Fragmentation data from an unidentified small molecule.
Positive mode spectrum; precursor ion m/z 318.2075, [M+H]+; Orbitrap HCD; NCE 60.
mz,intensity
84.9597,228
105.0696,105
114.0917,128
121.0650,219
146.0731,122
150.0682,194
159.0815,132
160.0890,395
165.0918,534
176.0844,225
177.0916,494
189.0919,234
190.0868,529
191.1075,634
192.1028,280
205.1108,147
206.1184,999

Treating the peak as [M+H]+ leaves a neutral of 318.2075 - 1.0073 = 317.2002 Da.
Within 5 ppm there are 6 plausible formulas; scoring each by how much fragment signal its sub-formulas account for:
C12H27N7OS +1.4 ppm, 22%
C19H27NO3 +3.6 ppm, 94%
C9H25F2N7O3 +4.8 ppm, 23%
Formula C19H27NO3 matches the most product ion signal (+3.6 ppm, 7 rings plus double bonds).
Fragment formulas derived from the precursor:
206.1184 C12H16NO2+, loss of C7H12O
192.1028 C11H14NO2+, loss of C8H14O
191.1075 C12H15O2+, loss of C7H13NO
190.0868 C11H12NO2+, loss of C8H16O
177.0916 C11H13O2+, loss of C8H15NO
165.0918 C10H13O2+, loss of C9H15NO
160.0890 C11H12O+, loss of C8H16NO2
Our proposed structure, COc1cc2c(cc1OC)C1C(CC(C)C)C(=O)CCN1CC2, matches the formula C19H27NO3.
